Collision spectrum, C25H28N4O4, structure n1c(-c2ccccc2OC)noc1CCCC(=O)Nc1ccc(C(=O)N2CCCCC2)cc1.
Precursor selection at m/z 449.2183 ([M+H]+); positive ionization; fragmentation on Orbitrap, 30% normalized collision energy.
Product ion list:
# M/Z,height,Annotation
112.075,0.04,C6H10NO+
120.044,0.05,C7H6NO+
149.071,0.03,C8H9N2O+
203.081,0.10,C11H11N2O2+
205.133,0.09,C12H17N2O+
216.066,0.20,C12H10NO3+
217.097,0.05,C12H13N2O2+
245.092,0.23,C13H13N2O3+
273.160,0.10,C16H21N2O2+
301.155,1.00,
364.129,0.29,C20H18N3O4+
449.217,0.02,C25H29N4O4+
